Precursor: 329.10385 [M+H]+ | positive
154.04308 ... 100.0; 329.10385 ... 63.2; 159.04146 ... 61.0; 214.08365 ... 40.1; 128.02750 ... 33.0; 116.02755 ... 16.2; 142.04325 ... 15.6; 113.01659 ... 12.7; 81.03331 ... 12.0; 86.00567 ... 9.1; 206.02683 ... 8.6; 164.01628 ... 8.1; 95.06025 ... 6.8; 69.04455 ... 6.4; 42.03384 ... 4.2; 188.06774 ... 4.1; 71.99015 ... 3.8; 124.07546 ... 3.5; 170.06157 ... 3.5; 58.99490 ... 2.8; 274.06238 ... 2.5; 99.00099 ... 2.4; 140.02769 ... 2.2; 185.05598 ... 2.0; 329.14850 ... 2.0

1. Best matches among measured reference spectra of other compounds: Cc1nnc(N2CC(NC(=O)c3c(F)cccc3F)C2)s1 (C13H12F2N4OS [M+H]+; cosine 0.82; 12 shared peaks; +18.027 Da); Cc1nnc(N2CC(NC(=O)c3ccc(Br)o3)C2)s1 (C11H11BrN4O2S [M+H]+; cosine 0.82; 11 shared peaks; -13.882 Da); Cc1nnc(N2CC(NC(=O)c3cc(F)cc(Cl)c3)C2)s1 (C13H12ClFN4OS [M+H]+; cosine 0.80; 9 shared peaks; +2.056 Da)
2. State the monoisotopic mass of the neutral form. 328.0970
3. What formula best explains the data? C14H15F3N4S
4. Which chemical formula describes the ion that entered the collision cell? C14H16F3N4S+
5. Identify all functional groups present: secondary amine, benzene ring, trifluoromethyl
6. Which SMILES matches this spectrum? Cc1nnc(N2CC(NCc3cccc(C(F)(F)F)c3)C2)s1
7. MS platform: Orbitrap ID-X
8. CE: 30% (normalized)
